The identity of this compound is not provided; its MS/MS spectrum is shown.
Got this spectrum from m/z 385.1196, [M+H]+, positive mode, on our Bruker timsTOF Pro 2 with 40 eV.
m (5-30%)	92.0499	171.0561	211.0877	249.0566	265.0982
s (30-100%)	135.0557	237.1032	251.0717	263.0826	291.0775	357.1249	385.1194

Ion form [M+H]+; neutral M computed as 385.1196 - 1.0073 = 384.1123.
Filtering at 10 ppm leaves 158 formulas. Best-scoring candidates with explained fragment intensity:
C11H19F2N6O5P +0.2 ppm, 100%
C20H17FN2O5 +0.5 ppm, 100%
C13H17FN8O3S -1.3 ppm, 100%
C16H16N8O2S +1.6 ppm, 100%
C23H16N2O4 +3.4 ppm, 100%
Tied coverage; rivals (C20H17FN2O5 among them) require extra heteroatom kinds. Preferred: C23H16N2O4, +3.4 ppm, RDBE 17.
Reading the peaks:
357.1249 C22H17N2O3+, loss of carbon monoxide (CO)
291.0775 C17H11N2O3+, loss of C6H6O
265.0982 C16H13N2O2+, loss of C7H4O2
263.0826 C16H11N2O2+, loss of C7H6O2
251.0717 C16H11O3+, loss of C7H6N2O
249.0566 C16H9O3+, loss of C7H8N2O
237.1032 C15H13N2O+, loss of C8H4O3
135.0557 C7H7N2O+, loss of C16H10O3
92.0499 C6H6N+, loss of C17H11NO4
Assigned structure Cc1ccc(N2C(=O)c3oc4ccccc4c(=O)c3C2c2cccc(O)c2)nc1; molecular formula C23H16N2O4.
